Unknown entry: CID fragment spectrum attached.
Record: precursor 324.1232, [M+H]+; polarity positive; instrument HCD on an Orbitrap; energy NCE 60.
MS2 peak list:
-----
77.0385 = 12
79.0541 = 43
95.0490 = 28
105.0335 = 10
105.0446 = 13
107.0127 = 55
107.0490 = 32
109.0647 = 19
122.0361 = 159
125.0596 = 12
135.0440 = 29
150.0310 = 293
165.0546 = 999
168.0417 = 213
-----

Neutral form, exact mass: 323.1158
Elemental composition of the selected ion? C19H18NO4+
Which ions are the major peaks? 168.0417 C8H8O4+, 165.0546 C9H9O3+, 150.0310 C8H6O3+
What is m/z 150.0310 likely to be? C8H6O3+
Name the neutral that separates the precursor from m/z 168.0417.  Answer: C11H10N
Are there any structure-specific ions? 135.0440 = methylenedioxybenzyl or methoxybenzoyl
Formula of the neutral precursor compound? C19H17NO4
Rings/DBs: 12
Can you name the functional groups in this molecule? ester, methoxy, benzene ring, pyridine
Deduced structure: COc1cccc(OC)c1C(=O)Oc1cccc2ccc(C)nc12
Identified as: GNF-Pf-1456
